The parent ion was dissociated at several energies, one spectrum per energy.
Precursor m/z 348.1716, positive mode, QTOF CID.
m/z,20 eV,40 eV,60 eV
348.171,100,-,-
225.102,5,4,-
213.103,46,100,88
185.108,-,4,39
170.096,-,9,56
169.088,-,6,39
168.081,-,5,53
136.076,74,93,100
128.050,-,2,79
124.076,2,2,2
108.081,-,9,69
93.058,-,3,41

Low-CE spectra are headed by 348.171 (C21H22N3O2+); high-CE spectra are headed by 136.076 (C8H10NO+).
1. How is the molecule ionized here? [M+H]+
2. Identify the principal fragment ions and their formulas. 213.103 C13H13N2O+; 185.108 C12H13N2+; 170.096 C12H12N+; 169.088 C12H11N+; 168.081 C12H10N+; 136.076 C8H10NO+; 128.050 C9H6N+; 108.081 C7H10N+
3. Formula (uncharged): C21H21N3O2
4. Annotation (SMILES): Cc1cc(C)c(CNC(=O)c2cc(C3CC3)nc3ccccc23)c(=O)[nH]1
5. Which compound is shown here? 2-cyclopropyl-N-[(4,6-dimethyl-2-oxo-1,2-dihydropyridin-3-yl)methyl]quinoline-4-carboxamide
